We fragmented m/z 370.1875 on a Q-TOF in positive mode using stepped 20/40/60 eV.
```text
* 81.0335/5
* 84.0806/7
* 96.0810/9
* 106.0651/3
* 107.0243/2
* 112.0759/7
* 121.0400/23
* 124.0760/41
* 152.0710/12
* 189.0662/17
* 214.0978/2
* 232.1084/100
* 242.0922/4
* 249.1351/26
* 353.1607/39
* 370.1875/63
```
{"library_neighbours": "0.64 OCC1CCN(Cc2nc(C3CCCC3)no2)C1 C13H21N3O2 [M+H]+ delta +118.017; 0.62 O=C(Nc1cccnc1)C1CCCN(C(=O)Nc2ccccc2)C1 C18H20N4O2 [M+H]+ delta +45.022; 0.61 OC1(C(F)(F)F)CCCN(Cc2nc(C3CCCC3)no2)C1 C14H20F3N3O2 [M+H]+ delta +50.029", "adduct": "[M+H]+", "formula": "C19H23N5O3", "neutral_losses": "H3N (ammonia) to 353.1607", "smiles": "NC(=O)c1cc(NC(=O)C2CCCN(CC(=O)Nc3ccccc3)C2)c[nH]1"}
